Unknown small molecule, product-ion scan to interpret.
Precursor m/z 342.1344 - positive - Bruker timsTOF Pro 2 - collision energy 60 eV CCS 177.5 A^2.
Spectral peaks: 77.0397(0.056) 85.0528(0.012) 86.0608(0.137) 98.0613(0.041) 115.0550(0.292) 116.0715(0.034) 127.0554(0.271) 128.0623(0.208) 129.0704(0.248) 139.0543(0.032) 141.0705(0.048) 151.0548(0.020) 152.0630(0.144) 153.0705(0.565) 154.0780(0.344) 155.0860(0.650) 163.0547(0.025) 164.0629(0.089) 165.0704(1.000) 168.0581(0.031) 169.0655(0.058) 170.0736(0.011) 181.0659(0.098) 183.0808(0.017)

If [M+H]+ is correct, the neutral compound is 342.1344 - 1.0073 = 341.1271 Da.
Mass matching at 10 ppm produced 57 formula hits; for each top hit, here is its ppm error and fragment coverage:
C12H19N7O3S +0.3 ppm, 100%
C19H19NO5 +2.3 ppm, 100%
C17H16FN5O2 -4.9 ppm, 100%
C18H20N3O2P -6.4 ppm, 100%
No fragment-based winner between C19H19NO5 and C12H19N7O3S; C19H19NO5 is assigned (+2.3 ppm, RDBE 11).
Reading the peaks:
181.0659 C13H9O+, loss of C6H11NO4
169.0655 C12H9O+, loss of C7H11NO4
165.0704 C13H9+, loss of C6H11NO5
164.0629 C13H8+, loss of C6H12NO5
155.0860 C12H11+, loss of C7H9NO5
154.0780 C12H10+, loss of C7H10NO5
153.0705 C12H9+, loss of C7H11NO5
152.0630 C12H8+, loss of C7H12NO5
86.0608 C4H8NO+, loss of C15H12O4
Annotation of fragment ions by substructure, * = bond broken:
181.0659 *COc1ccccc1-c1ccccc1
169.0655 *Oc1ccccc1-c1ccccc1
155.0860 *c1ccccc1-c1ccccc1
154.0780 *c1ccccc1-c1ccccc1
In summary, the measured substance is O=C(O)C1COCCN1C(=O)COc1ccccc1-c1ccccc1, of composition C19H19NO5.
